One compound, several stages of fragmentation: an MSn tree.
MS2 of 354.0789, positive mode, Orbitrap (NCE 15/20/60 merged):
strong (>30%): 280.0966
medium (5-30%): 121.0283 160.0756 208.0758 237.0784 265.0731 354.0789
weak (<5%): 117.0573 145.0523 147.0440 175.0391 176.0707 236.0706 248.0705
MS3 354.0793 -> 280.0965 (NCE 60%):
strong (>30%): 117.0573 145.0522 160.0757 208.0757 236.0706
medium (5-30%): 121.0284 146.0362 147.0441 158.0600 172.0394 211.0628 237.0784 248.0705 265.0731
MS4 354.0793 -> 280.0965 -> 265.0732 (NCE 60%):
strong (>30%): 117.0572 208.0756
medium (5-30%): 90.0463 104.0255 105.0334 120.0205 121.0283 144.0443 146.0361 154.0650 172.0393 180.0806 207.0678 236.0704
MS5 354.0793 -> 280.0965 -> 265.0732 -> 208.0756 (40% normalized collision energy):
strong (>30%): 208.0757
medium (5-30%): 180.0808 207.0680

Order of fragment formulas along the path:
C19H16NO4S+ -(C2H2OS)-> C17H14NO3+ -(CH3)-> C16H11NO3+
adduct	[M+H]+
formula	C19H15NO4S
smiles	COc1ccc(N2C=C3C(=O)c4ccccc4OC3SCC2=O)cc1
